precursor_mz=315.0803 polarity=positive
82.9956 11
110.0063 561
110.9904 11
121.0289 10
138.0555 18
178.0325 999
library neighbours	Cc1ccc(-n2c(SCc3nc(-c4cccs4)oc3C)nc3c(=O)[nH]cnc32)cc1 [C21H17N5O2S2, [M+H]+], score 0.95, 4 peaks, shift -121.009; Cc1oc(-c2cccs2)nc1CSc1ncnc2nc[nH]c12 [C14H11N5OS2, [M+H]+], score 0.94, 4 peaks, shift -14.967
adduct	[M+H]+
formula	C16H14N2O3S
smiles	Cc1oc(-c2ccsc2)nc1COc1ccc(C(N)=O)cc1
name	4-{[5-methyl-2-(thiophen-3-yl)-1,3-oxazol-4-yl]methoxy}benzamide
instrument	Bruker timsTOF Pro 2
collision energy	20/40/60 eV combined
ccs	171.9
